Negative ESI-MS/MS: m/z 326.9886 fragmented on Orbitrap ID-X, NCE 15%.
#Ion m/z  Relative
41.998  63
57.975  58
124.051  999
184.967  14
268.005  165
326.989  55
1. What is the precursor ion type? [M-H]-
2. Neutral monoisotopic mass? 327.9952
3. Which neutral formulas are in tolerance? C15H3ClF2N4O (-1.4 ppm), C12H10Cl2N4OS (+1.9 ppm), C8ClF3N10 (+3.3 ppm), C10H12Cl2FN2O3P (+3.7 ppm), C12H4ClF3N4O2 (-4.9 ppm); 54 CHNOPSFCl formulas within 5 ppm
4. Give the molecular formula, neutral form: C12H10Cl2N4OS
5. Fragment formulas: 41.998 CNO-
6. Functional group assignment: amide, aniline nitrogen, benzene ring, pyrazole, aryl chloride
7. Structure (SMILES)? C(=O)(NC(=S)Nc1cc(Cl)cc(Cl)c1)c1ccnn1C
